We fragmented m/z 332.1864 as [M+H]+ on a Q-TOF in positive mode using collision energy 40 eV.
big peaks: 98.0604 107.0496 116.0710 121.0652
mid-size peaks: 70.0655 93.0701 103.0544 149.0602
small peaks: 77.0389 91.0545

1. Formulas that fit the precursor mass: C14H28F3NO2S (-0.5 ppm), C11H27ClFN5O3 (+1.4 ppm), C19H25NO4 (+2.3 ppm), C20H26FNS (+6.4 ppm), C9H27Cl2N9 (+7.5 ppm); 26 CHNOPSFCl formulas within 10 ppm
2. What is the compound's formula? C19H25NO4
3. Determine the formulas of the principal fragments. 149.0602 C9H9O2+; 121.0652 C8H9O+; 116.0710 C5H10NO2+; 107.0496 C7H7O+; 103.0544 C8H7+; 98.0604 C5H8NO+; 93.0701 C7H9+; 70.0655 C4H8N+
4. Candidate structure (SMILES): c1(CCC(=O)N2CCC(C(=O)O)C2)cccc(OC2CCCC2)c1
